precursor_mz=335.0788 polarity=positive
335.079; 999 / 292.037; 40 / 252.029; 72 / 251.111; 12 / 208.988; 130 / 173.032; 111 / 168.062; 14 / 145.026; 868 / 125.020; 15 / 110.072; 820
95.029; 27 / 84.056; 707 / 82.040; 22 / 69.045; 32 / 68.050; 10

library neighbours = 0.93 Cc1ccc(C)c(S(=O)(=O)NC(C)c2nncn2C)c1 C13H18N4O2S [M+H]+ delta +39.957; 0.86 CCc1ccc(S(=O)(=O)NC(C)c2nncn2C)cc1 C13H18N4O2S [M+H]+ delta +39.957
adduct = [M+H]+
formula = C12H13F3N4O2S
precursor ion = C12H14F3N4O2S+
fragments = 208.988 C7H4F3O2S+, 145.026 C7H4F3+, 110.072 C5H8N3+, 84.056 C3H6N3+
smiles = CC(NS(=O)(=O)c1ccc(C(F)(F)F)cc1)c1nncn1C
instrument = Bruker timsTOF Pro 2
collision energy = 20/40/60 eV combined
ccs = 172.6
